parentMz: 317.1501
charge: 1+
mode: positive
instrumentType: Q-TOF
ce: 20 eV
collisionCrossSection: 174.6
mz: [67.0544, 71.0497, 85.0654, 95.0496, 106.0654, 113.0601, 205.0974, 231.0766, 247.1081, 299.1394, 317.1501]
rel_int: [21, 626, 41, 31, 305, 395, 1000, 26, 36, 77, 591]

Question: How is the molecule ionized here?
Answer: [M+H]+
Question: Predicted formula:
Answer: C17H20N2O4
Question: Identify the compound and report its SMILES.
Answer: O=C1CC(Cc2ccc(NC(=O)CC3CCCO3)cc2)C(=O)N1
